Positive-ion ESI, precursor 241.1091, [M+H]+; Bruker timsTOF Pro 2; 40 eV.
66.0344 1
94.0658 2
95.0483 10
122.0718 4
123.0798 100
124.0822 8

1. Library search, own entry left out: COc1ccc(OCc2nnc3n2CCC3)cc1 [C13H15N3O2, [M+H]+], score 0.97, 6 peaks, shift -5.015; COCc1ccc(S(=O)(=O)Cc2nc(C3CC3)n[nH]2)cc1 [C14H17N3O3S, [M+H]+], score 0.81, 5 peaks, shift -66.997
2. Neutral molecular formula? C13H12N4O
3. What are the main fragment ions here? 122.0718 C6H8N3+; 95.0483 C6H7O+
4. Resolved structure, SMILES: n1nc2n(c1COc1ccc(C#N)cc1)CCC2
